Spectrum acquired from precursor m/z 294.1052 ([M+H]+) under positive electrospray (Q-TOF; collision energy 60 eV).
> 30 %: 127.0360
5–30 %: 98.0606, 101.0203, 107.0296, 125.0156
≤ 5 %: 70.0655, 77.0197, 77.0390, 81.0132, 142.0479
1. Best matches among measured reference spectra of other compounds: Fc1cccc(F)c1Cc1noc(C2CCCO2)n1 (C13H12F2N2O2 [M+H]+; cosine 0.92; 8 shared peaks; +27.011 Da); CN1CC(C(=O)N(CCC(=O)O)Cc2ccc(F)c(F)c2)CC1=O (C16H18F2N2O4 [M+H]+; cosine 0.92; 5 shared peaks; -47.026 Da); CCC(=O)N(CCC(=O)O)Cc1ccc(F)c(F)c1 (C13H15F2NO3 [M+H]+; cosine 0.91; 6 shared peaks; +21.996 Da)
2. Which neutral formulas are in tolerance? C9H19N5O2S2 (-0.3 ppm), C14H13F2N3O2 (+1.2 ppm), C19H16ClN (+2.7 ppm), C10H20N3O3PS (+5.5 ppm), C8H15F4N3O4 (-6.6 ppm); 34 CHNOPSFCl formulas within 10 ppm
3. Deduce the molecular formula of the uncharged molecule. C14H13F2N3O2
4. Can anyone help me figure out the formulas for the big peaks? 127.0360 C7H5F2+, 107.0296 C7H4F+, 98.0606 C5H8NO+, 77.0390 C6H5+, 70.0655 C4H8N+
5. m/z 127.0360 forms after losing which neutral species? C7H9N3O2
6. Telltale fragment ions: 77.0390 = phenyl; 70.0655 = pyrrolinium (proline/pyrrolidine immonium)
7. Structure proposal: CN1CC(c2nc(Cc3ccc(F)cc3F)no2)CC1=O
